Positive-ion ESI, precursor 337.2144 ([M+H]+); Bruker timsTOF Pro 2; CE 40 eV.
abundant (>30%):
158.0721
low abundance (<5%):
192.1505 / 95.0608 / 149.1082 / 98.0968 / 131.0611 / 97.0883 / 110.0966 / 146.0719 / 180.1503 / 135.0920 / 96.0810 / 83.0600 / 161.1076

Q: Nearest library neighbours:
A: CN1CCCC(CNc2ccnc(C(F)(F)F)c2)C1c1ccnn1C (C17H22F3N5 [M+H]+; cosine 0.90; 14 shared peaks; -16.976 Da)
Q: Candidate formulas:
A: C17H33ClO4 (+1.1 ppm), C19H24N6 (+2.6 ppm), C16H28N6S (-7.4 ppm), C18H31F3S (-8.1 ppm), C20H29FO3 (-8.8 ppm); 25 CHNOPSFCl formulas within 10 ppm
Q: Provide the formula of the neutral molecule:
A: C19H24N6
Q: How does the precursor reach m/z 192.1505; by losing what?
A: C8H7N3
Q: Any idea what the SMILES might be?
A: CN1CCCC(CNc2ccnc3ccncc23)C1c1ccnn1C
Q: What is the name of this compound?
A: N-{[(2R,3S)-1-methyl-2-(1-methyl-1H-pyrazol-5-yl)piperidin-3-yl]methyl}-1,6-naphthyridin-4-amine
